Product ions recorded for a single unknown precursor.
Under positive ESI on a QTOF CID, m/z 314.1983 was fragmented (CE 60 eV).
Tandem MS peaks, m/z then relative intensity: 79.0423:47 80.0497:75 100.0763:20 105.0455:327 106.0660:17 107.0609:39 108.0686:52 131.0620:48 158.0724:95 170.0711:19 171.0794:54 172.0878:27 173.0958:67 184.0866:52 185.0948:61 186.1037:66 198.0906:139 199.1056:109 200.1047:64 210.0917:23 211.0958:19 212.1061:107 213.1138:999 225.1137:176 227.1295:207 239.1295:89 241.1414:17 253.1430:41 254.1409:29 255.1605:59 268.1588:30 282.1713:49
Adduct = [M+H]+
Formula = C17H23N5O
Smiles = CCc1cc(N2CCN(CCO)CC2)nc(-c2ccncc2)n1
